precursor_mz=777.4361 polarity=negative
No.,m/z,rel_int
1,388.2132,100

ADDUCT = [2M-H]-
FORMULA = C22H31NO5
PRECURSOR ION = C44H61N2O10-
SMILES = Cc1ccccc1C1(C(=O)NCC(CC2CCOCC2)C(=O)O)CCOCC1
INSTRUMENT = Bruker timsTOF Pro 2
COLLISION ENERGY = stepped 20/40/60 eV
CCS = 278.7
